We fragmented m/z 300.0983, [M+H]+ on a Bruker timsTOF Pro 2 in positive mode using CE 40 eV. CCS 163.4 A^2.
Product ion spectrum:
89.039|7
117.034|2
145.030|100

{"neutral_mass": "299.0906", "precursor_ion": "C15H14N3O4+", "fragments": "145.030 C9H5O2+, 89.039 C7H5+", "formula": "C15H13N3O4", "rdbe": "11", "groups": "amide, benzene ring, morpholine, furan", "smiles": "C1OCCN(C(=O)c2coc3ccccc23)C1c1ncon1"}
